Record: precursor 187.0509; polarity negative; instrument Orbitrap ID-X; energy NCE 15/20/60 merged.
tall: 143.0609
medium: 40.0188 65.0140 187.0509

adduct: [M-H]-
formula: C10H8N2O2
groups: carboxylic acid, benzene ring, pyrazole
smiles: O=C(O)c1cc(-c2ccccc2)n[nH]1
